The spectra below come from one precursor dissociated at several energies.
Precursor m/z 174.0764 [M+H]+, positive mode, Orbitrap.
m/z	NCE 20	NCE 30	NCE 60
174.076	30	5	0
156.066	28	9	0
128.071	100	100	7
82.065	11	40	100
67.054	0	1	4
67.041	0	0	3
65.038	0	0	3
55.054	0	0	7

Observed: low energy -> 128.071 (C6H10NO2+) base peak; high energy -> 82.065 (C5H8N+) base peak.
Question: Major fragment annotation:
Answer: 156.066 C7H10NO3+; 128.071 C6H10NO2+; 82.065 C5H8N+
Question: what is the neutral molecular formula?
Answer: C7H11NO4
Question: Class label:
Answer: Organic acids and derivatives > Carboxylic acids and derivatives > Amino acids, peptides, and analogues
Question: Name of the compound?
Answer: trans-ACPD
Question: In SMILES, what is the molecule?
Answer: NC1(C(=O)O)CCC(C(=O)O)C1
